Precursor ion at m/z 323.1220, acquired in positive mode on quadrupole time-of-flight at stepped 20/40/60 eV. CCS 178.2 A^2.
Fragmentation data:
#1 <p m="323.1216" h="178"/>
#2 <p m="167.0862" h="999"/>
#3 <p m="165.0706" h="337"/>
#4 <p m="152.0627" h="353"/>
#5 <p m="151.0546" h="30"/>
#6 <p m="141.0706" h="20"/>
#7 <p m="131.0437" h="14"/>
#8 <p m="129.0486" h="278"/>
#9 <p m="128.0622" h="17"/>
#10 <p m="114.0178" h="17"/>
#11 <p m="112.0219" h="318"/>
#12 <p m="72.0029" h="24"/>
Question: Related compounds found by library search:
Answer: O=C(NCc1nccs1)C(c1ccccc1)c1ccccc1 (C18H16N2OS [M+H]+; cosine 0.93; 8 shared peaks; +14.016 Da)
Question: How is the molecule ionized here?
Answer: [M+H]+
Question: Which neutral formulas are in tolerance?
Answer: C10H18F4N2O5 (-1.4 ppm), C19H18N2OS (+2.3 ppm), C11H16F6N2O2 (+9.7 ppm); 60 CHNOPSFCl formulas within 10 ppm
Question: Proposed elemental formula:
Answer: C19H18N2OS
Question: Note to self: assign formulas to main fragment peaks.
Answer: 167.0862 C13H11+; 165.0706 C13H9+; 129.0486 C5H9N2S+; 112.0219 C5H6NS+
Question: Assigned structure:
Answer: Cc1csc(CNC(=O)C(c2ccccc2)c2ccccc2)n1
